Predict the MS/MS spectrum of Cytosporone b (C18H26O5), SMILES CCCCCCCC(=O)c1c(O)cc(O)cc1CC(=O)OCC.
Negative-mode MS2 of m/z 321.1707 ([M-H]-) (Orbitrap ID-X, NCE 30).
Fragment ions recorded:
149.025 10
190.027 4
195.066 99
221.045 5
231.139 54
275.128 100
277.180 35
321.170 74
